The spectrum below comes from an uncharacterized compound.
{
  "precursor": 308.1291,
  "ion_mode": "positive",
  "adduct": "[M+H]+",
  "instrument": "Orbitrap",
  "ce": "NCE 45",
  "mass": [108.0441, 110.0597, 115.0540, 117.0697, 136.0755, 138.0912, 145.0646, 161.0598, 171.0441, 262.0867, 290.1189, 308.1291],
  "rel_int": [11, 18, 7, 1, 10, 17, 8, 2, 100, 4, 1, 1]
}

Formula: C19H17NO3
Substructures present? amide; phenol; benzene ring
Structure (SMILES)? CCOc1ccc(NC(=O)c2cc3ccccc3cc2O)cc1
